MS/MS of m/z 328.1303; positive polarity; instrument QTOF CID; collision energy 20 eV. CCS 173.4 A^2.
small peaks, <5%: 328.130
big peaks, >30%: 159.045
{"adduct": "[M+H]+", "formula": "C17H17N3O4", "precursor_ion": "C17H18N3O4+", "smiles": "Cc1nc(C2COCCN2C(=O)c2c(C)oc3ccccc23)no1"}
